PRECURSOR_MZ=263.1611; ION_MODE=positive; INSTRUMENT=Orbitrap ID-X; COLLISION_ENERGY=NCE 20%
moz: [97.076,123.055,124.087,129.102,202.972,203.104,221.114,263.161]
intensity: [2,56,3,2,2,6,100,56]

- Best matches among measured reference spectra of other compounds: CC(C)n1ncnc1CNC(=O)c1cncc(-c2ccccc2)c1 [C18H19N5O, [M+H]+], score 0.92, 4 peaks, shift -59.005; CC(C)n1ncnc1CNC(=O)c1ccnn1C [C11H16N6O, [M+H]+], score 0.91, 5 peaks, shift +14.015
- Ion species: [M+H]+
- Neutral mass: 262.1542
- Determine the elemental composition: C12H18N6O
- Key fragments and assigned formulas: 221.114 C9H13N6O+; 203.104 C9H11N6+; 123.055 C6H7N2O+
- Structure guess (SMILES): CC(C)n1cnnc1CNC(=O)c1cc(C)nn1C
